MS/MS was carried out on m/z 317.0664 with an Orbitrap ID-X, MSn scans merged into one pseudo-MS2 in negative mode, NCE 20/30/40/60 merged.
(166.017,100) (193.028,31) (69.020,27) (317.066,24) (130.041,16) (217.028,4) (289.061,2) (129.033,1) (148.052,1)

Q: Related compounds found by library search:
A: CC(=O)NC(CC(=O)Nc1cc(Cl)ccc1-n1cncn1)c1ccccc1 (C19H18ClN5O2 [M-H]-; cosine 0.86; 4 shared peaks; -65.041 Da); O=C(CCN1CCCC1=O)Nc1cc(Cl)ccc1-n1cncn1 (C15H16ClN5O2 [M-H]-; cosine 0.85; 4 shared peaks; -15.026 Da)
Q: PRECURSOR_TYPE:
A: [M-H]-
Q: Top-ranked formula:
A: C12H11ClN8O
Q: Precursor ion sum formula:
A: C12H10ClN8O-
Q: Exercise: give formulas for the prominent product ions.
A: 217.028 C10H6ClN4-, 193.028 C8H6ClN4-, 69.020 CHN4-
Q: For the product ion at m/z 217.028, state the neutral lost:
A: C2H4N4O
Q: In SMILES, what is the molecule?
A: O=C(CCn1cnnn1)Nc1cc(Cl)ccc1-n1cncn1
